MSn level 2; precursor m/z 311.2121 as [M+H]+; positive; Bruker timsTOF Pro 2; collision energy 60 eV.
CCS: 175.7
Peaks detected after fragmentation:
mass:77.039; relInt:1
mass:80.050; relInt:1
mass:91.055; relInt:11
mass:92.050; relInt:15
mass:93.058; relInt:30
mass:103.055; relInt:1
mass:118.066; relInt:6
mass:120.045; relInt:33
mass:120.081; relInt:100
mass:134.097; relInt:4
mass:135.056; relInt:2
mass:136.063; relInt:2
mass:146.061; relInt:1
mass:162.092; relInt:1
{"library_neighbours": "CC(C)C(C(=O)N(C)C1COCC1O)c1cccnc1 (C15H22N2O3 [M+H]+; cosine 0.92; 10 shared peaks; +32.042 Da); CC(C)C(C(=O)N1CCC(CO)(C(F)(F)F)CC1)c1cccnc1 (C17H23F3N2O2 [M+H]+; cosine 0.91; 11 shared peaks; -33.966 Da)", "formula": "C20H26N2O", "fragments": "120.081 C8H10N+; 120.045 C7H6NO+; 93.058 C6H7N+", "diagnostic_ions": "91.055 = benzyl/tropylium", "groups": "amide, benzene ring, pyridine", "smiles": "CC(CCc1ccccc1)NC(=O)C(c1cccnc1)C(C)C", "name": "3-methyl-N-(4-phenylbutan-2-yl)-2-(pyridin-3-yl)butanamide"}
